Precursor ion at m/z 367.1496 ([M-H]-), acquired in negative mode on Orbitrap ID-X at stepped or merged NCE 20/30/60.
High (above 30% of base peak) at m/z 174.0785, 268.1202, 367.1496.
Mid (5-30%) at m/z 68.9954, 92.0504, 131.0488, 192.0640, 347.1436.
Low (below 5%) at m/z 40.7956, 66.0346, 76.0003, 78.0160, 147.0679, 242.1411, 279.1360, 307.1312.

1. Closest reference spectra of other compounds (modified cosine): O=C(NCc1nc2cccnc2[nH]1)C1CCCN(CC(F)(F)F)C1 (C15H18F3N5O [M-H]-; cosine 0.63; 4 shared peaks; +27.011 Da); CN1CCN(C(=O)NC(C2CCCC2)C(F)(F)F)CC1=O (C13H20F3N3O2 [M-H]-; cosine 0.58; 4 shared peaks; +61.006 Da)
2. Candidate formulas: C16H19F3N6O (-1.0 ppm), C29H20 (+1.0 ppm), C20H29ClO2S (-2.2 ppm), C15H26F2N2O4S (-3.4 ppm); 39 CHNOPSFCl formulas within 5 ppm
3. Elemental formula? C16H19F3N6O
4. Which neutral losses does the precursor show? FH (hydrogen fluoride) to 347.1436
5. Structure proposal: Cn1nccc1-c1ccc(N2CCC(C(=O)NCC(F)(F)F)CC2)nn1
